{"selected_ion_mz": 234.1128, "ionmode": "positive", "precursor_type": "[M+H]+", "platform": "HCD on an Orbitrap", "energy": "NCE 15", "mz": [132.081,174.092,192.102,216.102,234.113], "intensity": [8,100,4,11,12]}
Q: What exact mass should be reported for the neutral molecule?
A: 233.1052
Q: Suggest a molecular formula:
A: C13H15NO3
Q: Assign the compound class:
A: Tetrahydroisoquinolines
Q: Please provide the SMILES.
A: CC(=O)N1CCc2ccccc2C1CC(=O)O
